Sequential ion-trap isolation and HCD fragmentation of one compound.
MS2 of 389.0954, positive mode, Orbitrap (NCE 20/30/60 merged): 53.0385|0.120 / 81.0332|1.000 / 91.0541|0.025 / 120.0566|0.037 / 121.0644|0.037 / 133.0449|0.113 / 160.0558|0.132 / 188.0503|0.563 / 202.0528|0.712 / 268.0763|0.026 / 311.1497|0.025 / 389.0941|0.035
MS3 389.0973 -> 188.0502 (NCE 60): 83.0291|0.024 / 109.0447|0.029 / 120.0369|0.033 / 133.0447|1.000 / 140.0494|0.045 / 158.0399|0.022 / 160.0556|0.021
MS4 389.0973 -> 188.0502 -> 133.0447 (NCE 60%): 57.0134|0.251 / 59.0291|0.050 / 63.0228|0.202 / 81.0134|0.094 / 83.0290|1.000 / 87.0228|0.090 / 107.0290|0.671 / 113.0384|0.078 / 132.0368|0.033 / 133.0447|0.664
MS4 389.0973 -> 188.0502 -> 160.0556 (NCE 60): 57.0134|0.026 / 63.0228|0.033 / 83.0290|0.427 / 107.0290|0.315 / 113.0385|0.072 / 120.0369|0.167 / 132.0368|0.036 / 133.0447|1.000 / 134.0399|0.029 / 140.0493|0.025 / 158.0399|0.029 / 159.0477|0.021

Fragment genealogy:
C19H18FN2O4S+ -(C8H11NO3S)-> C11H7FNO+ -(C2HNO)-> C9H6F+
C19H18FN2O4S+ -(C8H11NO3S)-> C11H7FNO+ -(CO)-> C10H7FN+
{"adduct": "[M+H]+", "formula": "C19H17FN2O4S", "smiles": "O=C(c1cc(-c2ccc(F)cc2)c[nH]1)N1CC(S(=O)(=O)Cc2ccco2)C1"}
